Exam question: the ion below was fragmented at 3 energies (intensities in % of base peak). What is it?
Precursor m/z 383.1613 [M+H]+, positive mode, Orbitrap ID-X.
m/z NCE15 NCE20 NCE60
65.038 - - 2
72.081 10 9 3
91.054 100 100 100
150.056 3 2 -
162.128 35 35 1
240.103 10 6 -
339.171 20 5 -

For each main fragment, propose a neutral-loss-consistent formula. 339.171 C17H24FN2O4+; 162.128 C11H16N+; 91.054 C7H7+. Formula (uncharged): C18H23FN2O6. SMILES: N(C(=O)C(NC(=O)OCc1ccccc1)C(C)C)C(CC(=O)O)C(=O)CF.
